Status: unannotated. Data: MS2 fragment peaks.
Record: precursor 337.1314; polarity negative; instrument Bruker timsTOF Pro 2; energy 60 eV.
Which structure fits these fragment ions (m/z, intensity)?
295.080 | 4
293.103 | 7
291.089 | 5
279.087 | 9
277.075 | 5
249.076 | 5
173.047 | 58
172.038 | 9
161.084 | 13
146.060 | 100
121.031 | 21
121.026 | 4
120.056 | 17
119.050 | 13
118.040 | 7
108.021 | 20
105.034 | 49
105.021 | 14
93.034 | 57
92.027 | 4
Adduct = [M-H]-
Formula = C18H18N4O3
Smiles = Cc1nn(C)c2ncc(NC(=O)c3ccc4c(c3)OCCCO4)cc12
